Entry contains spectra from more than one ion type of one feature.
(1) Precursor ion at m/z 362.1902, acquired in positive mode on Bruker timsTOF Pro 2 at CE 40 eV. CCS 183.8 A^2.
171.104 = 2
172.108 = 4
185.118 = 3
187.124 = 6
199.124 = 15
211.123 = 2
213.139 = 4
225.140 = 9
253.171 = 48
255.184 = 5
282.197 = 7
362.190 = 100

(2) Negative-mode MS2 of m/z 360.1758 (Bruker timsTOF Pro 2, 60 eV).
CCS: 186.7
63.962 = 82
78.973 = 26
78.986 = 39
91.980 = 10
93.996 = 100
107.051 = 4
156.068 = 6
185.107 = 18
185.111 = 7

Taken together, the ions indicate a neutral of 361.1829 from 362.1902 as [M+H]+; 361.1831 from 360.1758 as [M-H]-.
Formula: C19H27N3O2S
Fragments: from the [M-H]- precursor, 185.107 C12H13N2-, 93.996 CH4NO2S-, 78.986 CH3O2S-, 78.973 HNO2S-, 63.962 O2S-
Smiles: CCCc1ccc2nccc(N3CCCC(CNS(C)(=O)=O)C3)c2c1
Name: N-{[1-(6-propylquinolin-4-yl)piperidin-3-yl]methyl}methanesulfonamide
